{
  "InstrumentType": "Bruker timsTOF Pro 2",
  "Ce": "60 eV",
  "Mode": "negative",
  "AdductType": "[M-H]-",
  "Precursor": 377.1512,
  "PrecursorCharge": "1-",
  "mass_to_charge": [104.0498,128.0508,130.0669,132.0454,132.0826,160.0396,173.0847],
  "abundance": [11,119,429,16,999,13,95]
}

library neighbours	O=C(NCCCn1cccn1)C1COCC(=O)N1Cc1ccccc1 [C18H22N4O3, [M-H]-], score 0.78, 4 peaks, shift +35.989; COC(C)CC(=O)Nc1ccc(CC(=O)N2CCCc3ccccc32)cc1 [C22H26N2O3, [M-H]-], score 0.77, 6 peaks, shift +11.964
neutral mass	378.1580
candidate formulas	C11H27FN4O7S (+0.1 ppm), C22H22N2O4 (+1.4 ppm), C17H23ClN6O2 (+3.6 ppm), C11H24F2N4O8 (+6.0 ppm), C22H23ClN4 (-7.0 ppm); 103 CHNOPSFCl formulas within 10 ppm
formula	C22H22N2O4
smiles	c1cc(NC(=O)C2(C(=O)O)CC2)ccc1CC(=O)N1CCCc2ccccc21
name	1-({4-[2-oxo-2-(1,2,3,4-tetrahydroquinolin-1-yl)ethyl]phenyl}carbamoyl)cyclopropane-1-carboxylic acid
